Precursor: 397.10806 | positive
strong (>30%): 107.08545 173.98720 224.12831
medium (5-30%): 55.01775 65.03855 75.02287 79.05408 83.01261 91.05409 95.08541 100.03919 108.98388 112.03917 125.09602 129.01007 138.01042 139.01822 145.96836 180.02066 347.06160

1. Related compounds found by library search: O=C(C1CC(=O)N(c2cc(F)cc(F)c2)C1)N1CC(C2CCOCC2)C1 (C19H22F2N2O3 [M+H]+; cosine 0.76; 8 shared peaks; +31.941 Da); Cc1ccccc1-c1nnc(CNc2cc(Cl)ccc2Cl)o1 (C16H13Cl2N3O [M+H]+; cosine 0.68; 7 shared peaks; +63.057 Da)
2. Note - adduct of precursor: [M+H]+
3. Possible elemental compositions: C19H22Cl2N2O3 (+0.1 ppm), C16H18F2N6S2 (+1.4 ppm), C13H20N2O12 (-2.1 ppm), C16H21N4O4PS (-3.4 ppm), C11H19ClFN8O3P (+4.4 ppm); 93 CHNOPSFCl formulas within 5 ppm
4. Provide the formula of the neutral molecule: C19H22Cl2N2O3
5. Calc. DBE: 9
6. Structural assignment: O=C(C1CC(=O)N(c2cc(Cl)cc(Cl)c2)C1)N1CC(C2CCOCC2)C1
7. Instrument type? Orbitrap ID-X, MSn scans merged into one pseudo-MS2
8. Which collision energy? NCE 20/30/40/60 merged
